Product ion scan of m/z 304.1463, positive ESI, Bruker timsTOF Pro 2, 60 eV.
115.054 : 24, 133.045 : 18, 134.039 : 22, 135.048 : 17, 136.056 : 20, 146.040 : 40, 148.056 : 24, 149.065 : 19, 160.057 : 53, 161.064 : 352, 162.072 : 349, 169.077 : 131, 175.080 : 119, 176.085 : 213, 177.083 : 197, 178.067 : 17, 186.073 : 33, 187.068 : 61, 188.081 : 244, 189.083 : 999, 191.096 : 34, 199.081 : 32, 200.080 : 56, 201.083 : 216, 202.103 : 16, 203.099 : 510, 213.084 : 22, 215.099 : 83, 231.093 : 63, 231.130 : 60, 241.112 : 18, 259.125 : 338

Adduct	[M+H]+
Neutral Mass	303.1383
Formula	C16H18FN3O2
Neutral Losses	CH3NO (formamide (or NH3 + CO)) to 259.125
Rdbe	9
Groups	amide, alcohol, benzene ring, pyridine, piperidine, aryl fluoride
Smiles	c1c(C)nc2ccc(F)cc2c1N1CCCC(O)(C(N)=O)C1
